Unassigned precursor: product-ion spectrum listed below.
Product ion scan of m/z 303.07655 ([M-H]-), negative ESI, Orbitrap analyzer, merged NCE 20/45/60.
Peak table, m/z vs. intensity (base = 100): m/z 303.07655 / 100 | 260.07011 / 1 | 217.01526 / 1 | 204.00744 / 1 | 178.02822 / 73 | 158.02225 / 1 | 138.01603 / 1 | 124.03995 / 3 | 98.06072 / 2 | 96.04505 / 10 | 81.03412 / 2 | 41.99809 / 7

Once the [M-H]- adduct is accounted for, M = 303.07655 + 1.0073 = 304.0838 Da.
Accurate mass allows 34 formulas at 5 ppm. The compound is C13H12F4N2O2 (+1.1 ppm, 7 rings plus double bonds).
Proposed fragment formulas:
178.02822 C7H4F4N-, loss of C6H7NO2
124.03995 C6H6NO2-, loss of C7H5F4N
96.04505 C5H6NO-, loss of C8H5F4NO
41.99809 CNO-, loss of C12H11F4NO; cyanate
ID: O=C1CCCC(C(=O)Nc2ccc(F)c(C(F)(F)F)c2)N1  FORMULA: C13H12F4N2O2
WARNING: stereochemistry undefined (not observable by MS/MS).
